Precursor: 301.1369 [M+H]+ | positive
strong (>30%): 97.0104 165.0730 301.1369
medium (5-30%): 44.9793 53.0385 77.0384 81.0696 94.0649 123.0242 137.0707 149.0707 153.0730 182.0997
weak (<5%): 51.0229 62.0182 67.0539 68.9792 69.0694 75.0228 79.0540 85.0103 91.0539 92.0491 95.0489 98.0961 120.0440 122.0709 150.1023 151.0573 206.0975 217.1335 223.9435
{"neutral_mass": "300.1296", "formula": "C17H20N2OS", "fragments": "182.0997 C10H16NS+; 165.0730 C10H13S+; 137.0707 C7H9N2O+; 97.0104 C5H5S+; 53.0385 C4H5+", "diagnostic_ions": "77.0384 = phenyl", "smiles": "O=C(NCC1(c2cccs2)CCCC1)Nc1ccccc1", "instrument": "Orbitrap ID-X, MSn scans merged into one pseudo-MS2", "collision_energy": "NCE 20/30/40/60 merged"}
